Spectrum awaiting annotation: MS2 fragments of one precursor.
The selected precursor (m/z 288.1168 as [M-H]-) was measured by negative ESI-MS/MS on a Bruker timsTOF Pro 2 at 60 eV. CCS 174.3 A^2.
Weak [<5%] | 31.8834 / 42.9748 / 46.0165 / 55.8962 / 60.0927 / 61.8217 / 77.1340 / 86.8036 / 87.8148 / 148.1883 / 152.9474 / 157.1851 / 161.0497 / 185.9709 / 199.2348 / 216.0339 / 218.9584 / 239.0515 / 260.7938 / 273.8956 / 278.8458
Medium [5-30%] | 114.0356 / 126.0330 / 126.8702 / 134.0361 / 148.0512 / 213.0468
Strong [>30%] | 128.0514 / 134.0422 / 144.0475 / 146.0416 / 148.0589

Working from [M-H]-: M = 288.1168 + 1.0073 = 289.1241 Da.
10 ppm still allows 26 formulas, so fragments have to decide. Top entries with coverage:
C15H19N3OS -2.8 ppm, 71%
C15H16FN3O2 +4.9 ppm, 88%
C12H20FN3O2S -6.7 ppm, 75%
C10H14F3N7 -7.6 ppm, 70%
Chosen: C15H16FN3O2. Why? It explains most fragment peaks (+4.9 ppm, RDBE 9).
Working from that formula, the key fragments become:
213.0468 C12H6FN2O-, loss of C3H9NO
148.0589 C9H7FN-, loss of C6H8N2O2
146.0416 C9H5FN-, loss of C6H10N2O2
134.0422 C8H5FN-, loss of C7H10N2O2
Annotation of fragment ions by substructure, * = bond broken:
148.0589 *Cc1c[nH]c2cc(F)ccc12
146.0416 *Cc1c[nH]c2cc(F)ccc12
134.0422 *c1c[nH]c2cc(F)ccc12
Pretty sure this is 3-ethyl-1-[2-(6-fluoro-1H-indol-3-yl)acetyl]imidazolidin-4-one, C15H16FN3O2, SMILES CCN1CN(C(=O)Cc2c[nH]c3cc(F)ccc23)CC1=O.
